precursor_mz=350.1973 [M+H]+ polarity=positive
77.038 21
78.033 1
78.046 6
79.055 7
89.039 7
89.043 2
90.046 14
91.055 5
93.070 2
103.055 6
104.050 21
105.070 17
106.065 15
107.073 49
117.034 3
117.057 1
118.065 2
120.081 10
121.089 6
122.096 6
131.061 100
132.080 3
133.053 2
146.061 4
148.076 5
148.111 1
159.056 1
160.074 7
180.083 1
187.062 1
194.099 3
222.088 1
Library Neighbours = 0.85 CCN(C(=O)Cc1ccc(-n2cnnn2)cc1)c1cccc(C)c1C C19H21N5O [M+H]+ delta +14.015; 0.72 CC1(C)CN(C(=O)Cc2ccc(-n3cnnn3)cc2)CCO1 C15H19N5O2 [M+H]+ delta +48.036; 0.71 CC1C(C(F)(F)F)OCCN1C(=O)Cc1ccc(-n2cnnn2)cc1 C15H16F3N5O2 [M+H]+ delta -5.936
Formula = C20H23N5O
Fragments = 120.081 C8H10N+; 105.070 C8H9+; 103.055 C8H7+; 90.046 C7H6+; 89.039 C7H5+; 79.055 C6H7+; 78.046 C6H6+; 77.038 C6H5+
Smiles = Cc1ccc(C)c(N(C(=O)Cc2ccc(-n3cnnn3)cc2)C(C)C)c1
Instrument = Bruker timsTOF Pro 2
Collision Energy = 60 eV
Ccs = 201.4
